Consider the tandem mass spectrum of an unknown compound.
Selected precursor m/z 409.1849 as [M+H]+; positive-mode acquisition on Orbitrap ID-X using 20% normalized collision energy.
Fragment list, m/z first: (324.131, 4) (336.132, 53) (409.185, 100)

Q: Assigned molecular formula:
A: C20H23F3N4O2
Q: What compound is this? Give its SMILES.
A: C(F)(F)(F)c1ccccc1C(=O)N1CCc2nc(CNC(=O)CC)n(CC)c2C1
